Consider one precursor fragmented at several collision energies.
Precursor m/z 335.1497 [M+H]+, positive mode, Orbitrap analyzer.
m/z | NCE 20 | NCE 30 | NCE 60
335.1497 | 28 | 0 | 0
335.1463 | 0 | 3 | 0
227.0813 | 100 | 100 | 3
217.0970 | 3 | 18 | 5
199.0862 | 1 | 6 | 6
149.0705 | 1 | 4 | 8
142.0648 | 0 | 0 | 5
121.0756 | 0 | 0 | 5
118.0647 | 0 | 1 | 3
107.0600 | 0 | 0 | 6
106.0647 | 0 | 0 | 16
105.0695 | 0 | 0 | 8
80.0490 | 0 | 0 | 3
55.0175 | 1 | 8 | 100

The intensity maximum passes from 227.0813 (C13H11N2O2+) at low energy to 55.0175 (C3H3O+) at high energy.
State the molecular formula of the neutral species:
C19H18N4O2
Q: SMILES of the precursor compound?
Cc1ccc(-c2cc(=O)n(CC(=O)NCc3ccncc3)cn2)cc1
